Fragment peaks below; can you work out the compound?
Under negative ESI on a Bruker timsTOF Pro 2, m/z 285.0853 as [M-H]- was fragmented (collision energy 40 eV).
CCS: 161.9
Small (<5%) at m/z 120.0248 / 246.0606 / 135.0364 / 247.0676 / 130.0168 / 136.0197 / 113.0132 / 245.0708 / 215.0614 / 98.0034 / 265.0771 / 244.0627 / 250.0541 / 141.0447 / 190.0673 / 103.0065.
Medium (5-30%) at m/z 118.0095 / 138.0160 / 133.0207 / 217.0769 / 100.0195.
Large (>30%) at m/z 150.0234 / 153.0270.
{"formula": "C16H12F2N2O", "smiles": "N#Cc1cc(F)c(NC2c3ccccc3CC2O)c(F)c1"}
